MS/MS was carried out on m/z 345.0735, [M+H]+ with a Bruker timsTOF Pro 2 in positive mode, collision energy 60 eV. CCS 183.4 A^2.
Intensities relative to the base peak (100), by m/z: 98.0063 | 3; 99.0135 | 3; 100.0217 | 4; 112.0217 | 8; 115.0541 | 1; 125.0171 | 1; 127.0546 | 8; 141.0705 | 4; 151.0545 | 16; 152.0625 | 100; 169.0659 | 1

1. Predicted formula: C17H16N2O2S2
2. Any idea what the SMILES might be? O=S(=O)(NCCc1nccs1)c1ccc(-c2ccccc2)cc1
